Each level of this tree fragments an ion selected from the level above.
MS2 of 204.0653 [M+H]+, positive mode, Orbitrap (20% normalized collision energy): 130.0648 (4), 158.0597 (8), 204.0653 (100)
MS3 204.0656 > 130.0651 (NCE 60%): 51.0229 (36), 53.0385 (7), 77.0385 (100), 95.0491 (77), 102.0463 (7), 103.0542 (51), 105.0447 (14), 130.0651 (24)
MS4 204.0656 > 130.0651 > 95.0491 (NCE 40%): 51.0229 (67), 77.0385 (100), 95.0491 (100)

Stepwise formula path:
C11H10NO3+ -(C2H2O3)-> C9H8N+
{"formula": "C11H9NO3", "smiles": "O=C(O)c1ncc(Cc2ccccc2)o1"}
